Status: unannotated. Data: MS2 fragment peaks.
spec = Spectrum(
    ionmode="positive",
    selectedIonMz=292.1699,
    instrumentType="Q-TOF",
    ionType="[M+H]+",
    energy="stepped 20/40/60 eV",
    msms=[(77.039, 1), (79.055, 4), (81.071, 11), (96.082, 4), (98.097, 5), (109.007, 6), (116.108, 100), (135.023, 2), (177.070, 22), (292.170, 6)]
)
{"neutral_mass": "291.1617", "precursor_ion": "C12H26N3O3S+", "fragments": "177.070 C6H13N2O2S+; 116.108 C6H14NO+; 98.097 C6H12N+; 96.082 C6H10N+; 81.071 C6H9+; 79.055 C6H7+", "formula": "C12H25N3O3S", "rdbe": "2", "groups": "primary amine, sulfonamide, morpholine", "smiles": "CC1CN(S(=O)(=O)NC2CCCC2CN)C(C)CO1"}
